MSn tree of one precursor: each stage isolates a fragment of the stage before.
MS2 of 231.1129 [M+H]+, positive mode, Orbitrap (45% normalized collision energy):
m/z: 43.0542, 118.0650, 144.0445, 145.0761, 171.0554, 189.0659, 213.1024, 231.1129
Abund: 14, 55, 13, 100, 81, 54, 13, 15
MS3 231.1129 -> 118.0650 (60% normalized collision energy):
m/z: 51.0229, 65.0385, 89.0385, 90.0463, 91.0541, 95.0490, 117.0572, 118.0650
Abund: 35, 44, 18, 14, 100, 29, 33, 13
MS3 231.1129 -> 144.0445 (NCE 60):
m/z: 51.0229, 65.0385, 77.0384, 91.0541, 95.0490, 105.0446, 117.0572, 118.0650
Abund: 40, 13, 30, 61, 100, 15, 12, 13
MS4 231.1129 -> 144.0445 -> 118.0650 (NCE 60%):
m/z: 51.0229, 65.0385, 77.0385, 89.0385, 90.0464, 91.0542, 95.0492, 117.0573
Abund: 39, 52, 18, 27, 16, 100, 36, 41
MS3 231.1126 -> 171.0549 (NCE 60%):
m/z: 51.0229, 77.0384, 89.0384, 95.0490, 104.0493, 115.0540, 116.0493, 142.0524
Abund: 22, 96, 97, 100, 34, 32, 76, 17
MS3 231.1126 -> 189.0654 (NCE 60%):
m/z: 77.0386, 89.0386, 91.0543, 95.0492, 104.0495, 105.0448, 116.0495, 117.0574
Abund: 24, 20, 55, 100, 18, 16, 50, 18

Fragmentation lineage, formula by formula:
C13H15N2O2+ -(C3H8O)-> C10H7N2O+
C13H15N2O2+ -(C3H6)-> C10H9N2O2+
What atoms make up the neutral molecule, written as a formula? C13H14N2O2. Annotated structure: CC(C)c1nn(-c2ccccc2)cc1C(=O)O.
